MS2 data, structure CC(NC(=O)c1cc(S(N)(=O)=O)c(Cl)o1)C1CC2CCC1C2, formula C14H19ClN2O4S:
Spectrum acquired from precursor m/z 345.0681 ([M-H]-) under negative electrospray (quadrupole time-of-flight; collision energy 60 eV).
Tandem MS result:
65.004  36
77.966  100
79.006  5
79.957  3
95.977  10
121.002  2
184.115  3
190.120  2
230.119  39
CCS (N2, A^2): 190.3
